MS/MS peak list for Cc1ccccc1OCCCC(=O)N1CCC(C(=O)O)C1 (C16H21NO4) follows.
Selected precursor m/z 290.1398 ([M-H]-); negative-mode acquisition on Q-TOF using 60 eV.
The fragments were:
106.0430	9	C7H6O-
107.0506	100	C7H7O-
114.0557	3	C5H8NO2-
CCS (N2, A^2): 174.9
